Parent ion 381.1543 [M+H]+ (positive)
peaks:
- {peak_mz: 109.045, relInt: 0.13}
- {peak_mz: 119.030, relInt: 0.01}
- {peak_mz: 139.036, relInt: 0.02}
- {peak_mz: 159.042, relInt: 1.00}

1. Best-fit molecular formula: C18H19F3N4O2
2. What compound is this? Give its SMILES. O=C(O)c1ccc(NC2CCN(Cc3cccc(C(F)(F)F)c3)CC2)nn1
3. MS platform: Bruker timsTOF Pro 2
4. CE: 60 eV
5. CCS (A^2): 183.4
